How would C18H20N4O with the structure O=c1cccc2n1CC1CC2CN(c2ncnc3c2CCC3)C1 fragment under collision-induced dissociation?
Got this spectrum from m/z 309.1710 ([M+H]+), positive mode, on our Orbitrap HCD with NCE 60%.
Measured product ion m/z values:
over 30%: 160.0755 [C10H10NO+] / 162.1024 [C9H12N3+] | 5 to 30%: 119.0602 [C7H7N2+] / 150.1023 [C8H12N3+] / 309.1708 [C18H21N4O+] | up to 5%: 71.0602 / 92.0493 [C6H6N+] / 132.0805 [C9H10N+] / 142.0650 [C10H8N+] / 148.0869 [C8H10N3+]
